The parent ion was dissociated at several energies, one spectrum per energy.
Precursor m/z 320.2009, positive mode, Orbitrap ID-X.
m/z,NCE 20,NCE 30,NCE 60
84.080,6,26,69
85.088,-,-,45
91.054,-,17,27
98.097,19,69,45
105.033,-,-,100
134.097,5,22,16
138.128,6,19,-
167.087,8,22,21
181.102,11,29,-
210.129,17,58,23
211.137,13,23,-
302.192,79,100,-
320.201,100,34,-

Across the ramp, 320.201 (C22H26NO+) is the base peak at the low end and 105.033 (C7H5O+) at the high end.
Question: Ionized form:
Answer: [M+H]+
Question: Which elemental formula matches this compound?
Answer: C22H25NO
Question: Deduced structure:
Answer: OC(CC#CCN1CCCCC1)(c1ccccc1)c1ccccc1
